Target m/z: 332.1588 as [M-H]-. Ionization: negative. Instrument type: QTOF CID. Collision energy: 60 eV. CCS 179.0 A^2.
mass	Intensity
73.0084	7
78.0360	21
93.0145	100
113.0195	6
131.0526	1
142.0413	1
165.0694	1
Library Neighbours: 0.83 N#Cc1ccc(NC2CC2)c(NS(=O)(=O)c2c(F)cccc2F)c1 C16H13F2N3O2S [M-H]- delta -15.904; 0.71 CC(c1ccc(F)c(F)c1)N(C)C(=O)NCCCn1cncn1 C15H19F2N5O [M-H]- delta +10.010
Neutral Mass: 333.1653
Formula: C18H21F2N3O
Fragments: 113.0195 C6H3F2-, 93.0145 C6H2F-, 73.0084 C6H-
Groups: urea, benzene ring, pyridine, aryl fluoride
Smiles: c1cnccc1CN(C)C(=O)NC(c1ccc(F)cc1F)C(C)C
